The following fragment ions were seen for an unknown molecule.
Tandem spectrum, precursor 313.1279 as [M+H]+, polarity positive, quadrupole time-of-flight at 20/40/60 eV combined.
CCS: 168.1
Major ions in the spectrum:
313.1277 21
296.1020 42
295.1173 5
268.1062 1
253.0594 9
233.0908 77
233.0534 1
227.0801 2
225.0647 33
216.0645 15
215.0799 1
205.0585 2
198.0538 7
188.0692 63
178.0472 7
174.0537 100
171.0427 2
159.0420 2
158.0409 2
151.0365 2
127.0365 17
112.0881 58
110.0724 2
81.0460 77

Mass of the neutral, [M+H]+ basis: 313.1279 - 1.0073 = 312.1206 Da
There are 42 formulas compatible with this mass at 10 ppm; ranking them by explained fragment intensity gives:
C9H21FN6OS2 +1.3 ppm, 89%
C14H15F3N4O +2.7 ppm, 89%
C9H13FN10O2 -0.2 ppm, 81%
C11H16F4N4O2 -1.0 ppm, 74%
C12H12N10O +3.4 ppm, 74%
Result: C14H15F3N4O (+2.7 ppm, RDBE 8). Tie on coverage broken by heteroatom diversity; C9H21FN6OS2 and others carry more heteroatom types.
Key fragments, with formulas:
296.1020 C14H13F3N3O+, loss of ammonia (H3N)
233.0908 C10H12F3N2O+, loss of C4H4N2
225.0647 C11H8F3N2+, loss of C3H8N2O
216.0645 C10H9F3NO+, loss of C4H7N3
188.0692 C9H9F3N+, loss of C5H7N3O
174.0537 C8H7F3N+, loss of C6H9N3O
112.0881 C5H10N3+, loss of C9H6F3NO
For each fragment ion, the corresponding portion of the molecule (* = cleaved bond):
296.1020 *C(C(=O)N(C)Cc1c[nH]cn1)c1cccc(C(F)(F)F)c1
233.0908 *N(C)C(=O)C(N)c1cccc(C(F)(F)F)c1
216.0645 *C(C(=O)N(*)C)c1cccc(C(F)(F)F)c1
174.0537 *C(N)c1cccc(C(F)(F)F)c1
Identified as CN(Cc1c[nH]cn1)C(=O)C(N)c1cccc(C(F)(F)F)c1 (molecular formula C14H15F3N4O).
